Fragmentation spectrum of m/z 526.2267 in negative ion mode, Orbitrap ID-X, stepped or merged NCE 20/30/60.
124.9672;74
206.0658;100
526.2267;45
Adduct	[M-H]-
Formula	C20H37N3O13
Groups	alcohol, primary amine, secondary amine
Smiles	CNC1CC(N)C(O)C(OC2OC(CO)C(O)C3OC4(OC(C(N)CO)C(O)C(O)C4O)OC23)C1O
Name	hygromycin b
Reported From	Streptomyces hygroscopicus
